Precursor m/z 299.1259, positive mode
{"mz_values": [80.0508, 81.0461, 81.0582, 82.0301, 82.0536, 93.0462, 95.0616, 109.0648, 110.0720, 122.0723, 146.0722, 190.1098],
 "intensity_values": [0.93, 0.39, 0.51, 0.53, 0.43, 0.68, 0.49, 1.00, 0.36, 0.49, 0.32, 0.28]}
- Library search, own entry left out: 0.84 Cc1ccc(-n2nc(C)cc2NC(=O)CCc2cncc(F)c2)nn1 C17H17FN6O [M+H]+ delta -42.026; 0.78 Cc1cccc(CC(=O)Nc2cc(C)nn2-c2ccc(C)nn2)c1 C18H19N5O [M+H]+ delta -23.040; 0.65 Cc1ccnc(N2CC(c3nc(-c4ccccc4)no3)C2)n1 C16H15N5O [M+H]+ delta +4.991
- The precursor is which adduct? [M+H]+
- Which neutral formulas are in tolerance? C14H14N6O2 (+2.7 ppm), C11H24ClN2O3P (-9.0 ppm), C7H19FN8S2 (+9.4 ppm); 38 CHNOPSFCl formulas within 10 ppm
- Which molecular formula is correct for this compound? C14H14N6O2
- Key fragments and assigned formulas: 95.0616 C5H7N2+, 93.0462 C5H5N2+, 82.0301 C4H4NO+
- Enter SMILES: Cc1ccc(-n2nc(C)cc2NC(=O)Cc2ccon2)nn1
- Instrument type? Bruker timsTOF Pro 2
- Energy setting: 60 eV
- Collision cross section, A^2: 165.3
